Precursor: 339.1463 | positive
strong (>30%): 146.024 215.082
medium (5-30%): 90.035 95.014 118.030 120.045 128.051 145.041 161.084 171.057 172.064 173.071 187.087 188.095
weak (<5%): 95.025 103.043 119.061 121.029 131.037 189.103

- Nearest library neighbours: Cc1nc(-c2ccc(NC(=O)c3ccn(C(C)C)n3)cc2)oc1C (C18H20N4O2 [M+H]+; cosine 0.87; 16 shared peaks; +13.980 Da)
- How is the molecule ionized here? [M+H]+
- Formula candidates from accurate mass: C11H24ClN6O2P (+1.0 ppm), C18H18N4O3 (+3.4 ppm), C9H21F3N4O6 (-6.8 ppm), C15H24F2O4S (+7.9 ppm); 52 CHNOPSFCl formulas within 10 ppm
- What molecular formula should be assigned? C18H18N4O3
- Which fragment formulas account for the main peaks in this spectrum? 215.082 C12H11N2O2+, 187.087 C11H11N2O+, 172.064 C10H8N2O+, 171.057 C10H7N2O+, 128.051 C9H6N+, 120.045 C7H6NO+, 118.030 C7H4NO+, 90.035 C6H4N+
- Proposed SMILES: CCn1nc(C(=O)Nc2ccc(-c3nc(C)c(C)o3)cc2)ccc1=O
- Instrument: Bruker timsTOF Pro 2
- Collision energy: 60 eV
